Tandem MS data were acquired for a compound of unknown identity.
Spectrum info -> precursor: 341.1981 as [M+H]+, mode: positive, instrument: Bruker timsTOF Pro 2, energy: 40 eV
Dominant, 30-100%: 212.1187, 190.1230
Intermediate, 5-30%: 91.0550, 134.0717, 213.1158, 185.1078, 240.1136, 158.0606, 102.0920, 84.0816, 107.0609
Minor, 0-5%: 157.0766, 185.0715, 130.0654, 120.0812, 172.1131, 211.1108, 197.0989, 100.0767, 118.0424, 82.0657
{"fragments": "240.1136 C14H14N3O+, 213.1158 C12H13N4+, 212.1187 C13H14N3+, 190.1230 C12H16NO+, 185.1078 C12H13N2+, 158.0606 C10H8NO+, 134.0717 C7H8N3+, 91.0550 C7H7+", "formula": "C19H24N4O2", "groups": "amide, alcohol, tertiary amine, benzene ring, piperidine, pyrimidine", "smiles": "CCc1ncc(NC(=O)C(c2ccccc2)N2CCC(O)CC2)cn1", "name": "N-(2-ethylpyrimidin-5-yl)-2-(4-hydroxypiperidin-1-yl)-2-phenylacetamide"}
